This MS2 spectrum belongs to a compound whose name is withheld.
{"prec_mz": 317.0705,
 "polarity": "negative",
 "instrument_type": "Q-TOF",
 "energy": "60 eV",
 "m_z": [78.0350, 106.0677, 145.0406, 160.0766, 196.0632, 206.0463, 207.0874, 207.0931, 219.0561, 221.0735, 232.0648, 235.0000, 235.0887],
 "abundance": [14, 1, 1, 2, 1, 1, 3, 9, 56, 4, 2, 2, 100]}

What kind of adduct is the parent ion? [M-H]-. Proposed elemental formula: C16H15ClN2O3. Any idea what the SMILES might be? O=C(Nc1ccc(C(C)(C)C(=O)O)cc1)c1ccncc1Cl.
